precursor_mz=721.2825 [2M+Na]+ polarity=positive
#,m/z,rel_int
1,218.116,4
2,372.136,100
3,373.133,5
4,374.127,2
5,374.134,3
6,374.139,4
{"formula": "C17H23N3O3S", "fragments": "218.116 C11H17NNaO2+", "rdbe": "8", "name": "1-[3-(3,4-dimethoxyphenyl)propyl]-3-[(4-methyl-1,3-thiazol-2-yl)methyl]urea", "smiles": "COc1ccc(CCCNC(=O)NCc2nc(C)cs2)cc1OC", "instrument": "Bruker timsTOF Pro 2", "collision_energy": "40 eV", "ccs": "246.5"}
